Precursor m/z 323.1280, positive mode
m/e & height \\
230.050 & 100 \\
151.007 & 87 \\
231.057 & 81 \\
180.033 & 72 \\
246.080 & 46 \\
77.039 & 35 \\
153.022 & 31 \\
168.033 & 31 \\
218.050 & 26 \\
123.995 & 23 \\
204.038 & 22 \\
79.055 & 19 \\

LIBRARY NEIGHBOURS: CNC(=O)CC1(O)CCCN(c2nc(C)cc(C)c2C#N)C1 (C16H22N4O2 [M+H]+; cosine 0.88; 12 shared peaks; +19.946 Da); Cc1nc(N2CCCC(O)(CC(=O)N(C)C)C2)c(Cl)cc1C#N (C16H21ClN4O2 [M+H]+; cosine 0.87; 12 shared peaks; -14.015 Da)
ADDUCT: [M+H]+
FORMULA: C15H19ClN4O2
FRAGMENTS: 246.080 C13H13ClN3+; 230.050 C12H9ClN3+; 180.033 C8H7ClN3+; 153.022 C7H6ClN2+; 151.007 C7H4ClN2+
RDBE: 8
GROUPS: amide, alcohol, nitrile, pyridine, piperidine, aryl chloride
SMILES: CNC(=O)CC1(O)CCCN(c2ncc(Cl)c(C)c2C#N)C1
NAME: 2-[1-(5-chloro-3-cyano-4-methylpyridin-2-yl)-3-hydroxypiperidin-3-yl]-N-methylacetamide
INSTRUMENT: Bruker timsTOF Pro 2
COLLISION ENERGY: 60 eV
CCS: 172.4
